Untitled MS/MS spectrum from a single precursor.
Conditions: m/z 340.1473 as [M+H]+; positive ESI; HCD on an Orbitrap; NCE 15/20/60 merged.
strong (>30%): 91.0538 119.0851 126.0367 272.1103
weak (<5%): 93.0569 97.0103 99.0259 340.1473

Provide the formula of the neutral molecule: C19H21N3OS
Annotation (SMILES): CCC(C(=O)NCC(c1ccsc1)n1cccn1)c1ccccc1
